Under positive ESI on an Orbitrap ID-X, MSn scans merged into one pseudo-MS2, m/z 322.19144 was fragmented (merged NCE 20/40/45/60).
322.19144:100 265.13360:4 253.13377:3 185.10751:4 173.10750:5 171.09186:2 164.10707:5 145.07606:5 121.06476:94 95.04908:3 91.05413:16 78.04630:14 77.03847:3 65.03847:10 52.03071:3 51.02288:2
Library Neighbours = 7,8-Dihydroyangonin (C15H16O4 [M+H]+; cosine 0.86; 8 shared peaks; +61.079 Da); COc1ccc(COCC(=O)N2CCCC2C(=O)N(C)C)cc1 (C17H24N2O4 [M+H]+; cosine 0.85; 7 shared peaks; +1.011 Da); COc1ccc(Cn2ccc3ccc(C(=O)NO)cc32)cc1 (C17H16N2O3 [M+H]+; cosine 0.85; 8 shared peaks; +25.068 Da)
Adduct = [M+H]+
Candidate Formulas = C20H23N3O (+0.2 ppm), C10H21F2N9O (+1.4 ppm), C18H28NO2P (-5.0 ppm); 9 CHNOPSFCl formulas within 5 ppm
Formula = C20H23N3O
Precursor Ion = C20H24N3O+
Fragments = 185.10751 C12H13N2+; 173.10750 C11H13N2+; 164.10707 C10H14NO+; 145.07606 C9H9N2+; 121.06476 C8H9O+; 91.05413 C7H7+; 78.04630 C6H6+; 65.03847 C5H5+
Smiles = COc1ccc(CN2CCCC(c3nc4ccccc4[nH]3)C2)cc1
